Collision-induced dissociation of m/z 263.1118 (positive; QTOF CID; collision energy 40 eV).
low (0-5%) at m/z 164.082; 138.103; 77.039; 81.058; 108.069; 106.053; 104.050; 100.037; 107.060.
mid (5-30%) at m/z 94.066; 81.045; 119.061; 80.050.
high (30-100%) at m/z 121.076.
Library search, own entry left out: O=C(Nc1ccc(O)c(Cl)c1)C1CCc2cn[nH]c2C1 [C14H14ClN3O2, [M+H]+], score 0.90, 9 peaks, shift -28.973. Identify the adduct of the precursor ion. [M+H]+. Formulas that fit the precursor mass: C10H13F3N4O (+1.4 ppm), C12H19FO3S (+2.4 ppm), C7H14F4N4O2 (-2.9 ppm), C9H17F3O5 (+6.5 ppm); 16 CHNOPSFCl formulas within 10 ppm. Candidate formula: C10H13F3N4O. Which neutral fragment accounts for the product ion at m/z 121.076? C3H5F3N2O. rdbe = 5. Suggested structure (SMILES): O=C(NCC(F)(F)F)N1CCCC1c1ccn[nH]1.
